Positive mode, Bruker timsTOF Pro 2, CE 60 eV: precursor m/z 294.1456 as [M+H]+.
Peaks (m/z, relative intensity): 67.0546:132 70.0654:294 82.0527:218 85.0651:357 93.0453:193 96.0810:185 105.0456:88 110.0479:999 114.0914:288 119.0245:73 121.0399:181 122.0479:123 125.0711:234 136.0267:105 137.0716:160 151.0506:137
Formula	C14H19N3O4
Smiles	COc1ccc(NC(=O)CN2CCCCC(O)C2=O)cn1
